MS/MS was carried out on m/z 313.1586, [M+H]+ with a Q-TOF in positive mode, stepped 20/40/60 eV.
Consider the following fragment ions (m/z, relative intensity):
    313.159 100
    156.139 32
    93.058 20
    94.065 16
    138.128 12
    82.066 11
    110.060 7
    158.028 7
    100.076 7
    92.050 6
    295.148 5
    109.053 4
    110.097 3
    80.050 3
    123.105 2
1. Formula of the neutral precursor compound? C15H24N2O3S
2. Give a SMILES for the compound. Cc1ccc(S(=O)(=O)N2CCC(C(C)(C)C)C(O)C2)cn1
